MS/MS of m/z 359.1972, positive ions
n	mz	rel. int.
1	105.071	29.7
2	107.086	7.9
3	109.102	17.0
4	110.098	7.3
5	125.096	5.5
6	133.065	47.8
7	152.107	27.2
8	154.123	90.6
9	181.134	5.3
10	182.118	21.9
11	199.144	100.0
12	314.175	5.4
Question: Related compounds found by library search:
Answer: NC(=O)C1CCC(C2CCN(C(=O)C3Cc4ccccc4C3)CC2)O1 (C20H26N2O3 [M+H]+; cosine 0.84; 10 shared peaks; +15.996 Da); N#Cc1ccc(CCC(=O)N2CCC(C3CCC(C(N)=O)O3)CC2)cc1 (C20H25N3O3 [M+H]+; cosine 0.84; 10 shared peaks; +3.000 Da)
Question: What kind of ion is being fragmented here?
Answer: [M+H]+
Question: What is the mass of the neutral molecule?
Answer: 358.1893
Question: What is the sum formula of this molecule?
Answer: C20H26N2O4
Question: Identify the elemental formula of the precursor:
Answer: C20H27N2O4+
Question: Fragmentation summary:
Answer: 199.144 C10H19N2O2+, 154.123 C9H16NO+, 133.065 C9H9O+
Question: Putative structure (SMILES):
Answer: c1c(CC(=O)N2CCC(C3CCC(C(N)=O)O3)CC2)ccc2c1COC2
Question: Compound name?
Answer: (2R,5S)-5-{1-[2-(1,3-dihydro-2-benzofuran-5-yl)acetyl]piperidin-4-yl}oxolane-2-carboxamide
Question: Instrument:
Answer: Bruker timsTOF Pro 2
Question: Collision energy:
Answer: 40 eV
Question: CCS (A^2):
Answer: 183.3
